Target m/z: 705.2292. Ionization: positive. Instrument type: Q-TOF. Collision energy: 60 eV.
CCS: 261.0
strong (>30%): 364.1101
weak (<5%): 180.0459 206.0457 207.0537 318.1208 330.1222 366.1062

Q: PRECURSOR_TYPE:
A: [2M+Na]+
Q: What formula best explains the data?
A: C18H19N3O2S
Q: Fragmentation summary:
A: 330.1222 C18H17N3NaO2+; 180.0459 C7H11NNaOS+
Q: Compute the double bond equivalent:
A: 11
Q: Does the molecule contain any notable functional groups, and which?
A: amide, thioether, benzene ring, pyridine, pyrrolidine
Q: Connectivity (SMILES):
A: O=C(C1CSCN1C(=O)c1nccc2ccccc12)N1CCCC1
